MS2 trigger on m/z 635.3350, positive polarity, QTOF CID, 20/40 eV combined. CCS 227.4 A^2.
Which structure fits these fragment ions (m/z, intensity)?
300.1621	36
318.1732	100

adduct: [2M+H]+
neutral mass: 317.1627
formula: C18H23NO4
fragments: 318.1732 C18H24NO4+, 300.1621 C18H22NO3+
rdbe: 8
smiles: C(CC1CCCN(C(=O)C2CCOc3ccccc32)C1)C(=O)O
